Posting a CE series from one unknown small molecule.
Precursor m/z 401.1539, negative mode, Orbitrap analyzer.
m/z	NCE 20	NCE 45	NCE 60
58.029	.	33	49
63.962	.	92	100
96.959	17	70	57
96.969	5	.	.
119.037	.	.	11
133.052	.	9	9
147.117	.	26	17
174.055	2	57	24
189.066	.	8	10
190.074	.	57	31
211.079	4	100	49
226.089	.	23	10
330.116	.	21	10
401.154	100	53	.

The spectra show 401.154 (C21H25N2O4S-) as the strongest signal at low energy, with 63.962 (O2S-) taking its place at high energy.
1. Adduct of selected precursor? [M-H]-
2. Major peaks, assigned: 330.116 C18H20NO3S-; 226.089 C11H16NO2S-; 211.079 C11H15O2S-; 190.074 C10H10N2O2-; 189.066 C10H9N2O2-; 174.055 C10H8NO2-; 147.117 C11H15-; 119.037 C7H5NO-
3. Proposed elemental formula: C21H26N2O4S
4. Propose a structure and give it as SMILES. Cc1c(C)c(C)c(S(=O)(=O)Nc2ccc3c(c2)C(=O)N(C)CCO3)c(C)c1C
